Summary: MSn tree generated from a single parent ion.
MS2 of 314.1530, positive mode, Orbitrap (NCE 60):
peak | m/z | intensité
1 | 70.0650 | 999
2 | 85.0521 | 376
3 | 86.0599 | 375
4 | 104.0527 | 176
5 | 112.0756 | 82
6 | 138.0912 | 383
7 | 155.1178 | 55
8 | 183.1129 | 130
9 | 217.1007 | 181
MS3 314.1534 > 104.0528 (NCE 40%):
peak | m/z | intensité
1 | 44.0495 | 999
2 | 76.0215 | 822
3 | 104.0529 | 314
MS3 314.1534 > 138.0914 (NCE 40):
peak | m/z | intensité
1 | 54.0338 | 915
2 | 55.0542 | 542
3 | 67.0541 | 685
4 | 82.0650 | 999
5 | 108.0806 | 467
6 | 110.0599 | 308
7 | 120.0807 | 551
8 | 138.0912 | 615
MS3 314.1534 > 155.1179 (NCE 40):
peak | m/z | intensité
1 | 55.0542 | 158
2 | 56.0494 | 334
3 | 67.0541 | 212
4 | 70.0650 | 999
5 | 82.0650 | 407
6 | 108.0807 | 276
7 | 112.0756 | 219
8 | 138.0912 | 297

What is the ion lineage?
C14H24N3O3S+ -(C10H14N2O3)-> C4H10NS+
C14H24N3O3S+ -(C6H12N2O2S)-> C8H12NO+
C14H24N3O3S+ -(C6H9NO2S)-> C8H15N2O+
Name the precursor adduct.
[M+H]+
What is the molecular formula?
C14H23N3O3S
Structural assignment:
O=C1NCCCC1N1CCOC(C(=O)N2CCSCC2)C1
